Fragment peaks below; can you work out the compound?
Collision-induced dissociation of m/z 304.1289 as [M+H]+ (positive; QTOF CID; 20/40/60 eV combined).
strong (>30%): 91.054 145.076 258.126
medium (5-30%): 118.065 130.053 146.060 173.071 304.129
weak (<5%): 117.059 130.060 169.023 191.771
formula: C15H17N3O4
smiles: Cn1nc(CC(=O)NC2CCOC2C(=O)O)c2ccccc21
name: rac-(2R,3S)-3-[2-(1-methyl-1H-indazol-3-yl)acetamido]oxolane-2-carboxylic acid
